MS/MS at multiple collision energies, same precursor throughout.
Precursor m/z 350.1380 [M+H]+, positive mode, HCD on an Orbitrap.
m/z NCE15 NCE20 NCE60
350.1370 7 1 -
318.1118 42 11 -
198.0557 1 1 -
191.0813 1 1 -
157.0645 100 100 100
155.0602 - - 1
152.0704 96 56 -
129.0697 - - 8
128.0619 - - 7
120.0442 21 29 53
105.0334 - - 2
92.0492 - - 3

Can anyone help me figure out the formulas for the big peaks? 318.1118 C20H16NO3+; 157.0645 C11H9O+; 152.0704 C8H10NO2+; 120.0442 C7H6NO+. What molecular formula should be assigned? C21H19NO4. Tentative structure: C(Cc1ccc(-c2ccccc2)o1)C(=O)Nc1ccccc1C(=O)OC.
